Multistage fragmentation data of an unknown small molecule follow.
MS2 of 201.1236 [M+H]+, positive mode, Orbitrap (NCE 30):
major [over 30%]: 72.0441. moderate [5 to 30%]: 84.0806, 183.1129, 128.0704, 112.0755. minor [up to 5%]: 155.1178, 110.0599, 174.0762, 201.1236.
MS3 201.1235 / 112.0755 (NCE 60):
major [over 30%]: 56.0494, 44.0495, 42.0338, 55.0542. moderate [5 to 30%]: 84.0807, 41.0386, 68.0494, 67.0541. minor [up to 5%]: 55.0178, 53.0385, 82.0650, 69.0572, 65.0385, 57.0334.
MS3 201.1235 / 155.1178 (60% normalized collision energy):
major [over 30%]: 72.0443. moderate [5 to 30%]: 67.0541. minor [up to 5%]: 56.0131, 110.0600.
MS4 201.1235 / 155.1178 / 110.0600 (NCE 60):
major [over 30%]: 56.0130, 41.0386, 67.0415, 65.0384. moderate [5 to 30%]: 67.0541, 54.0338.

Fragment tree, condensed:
C9H17N2O3+, minus C3H7NO2 gives C6H10NO+
C9H17N2O3+, minus CH2O2 gives C8H15N2O+, minus C2H7N gives C6H8NO+
Best-fit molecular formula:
C9H16N2O3
Give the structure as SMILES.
CN(C)C(=O)N1CCCC(C(=O)O)C1
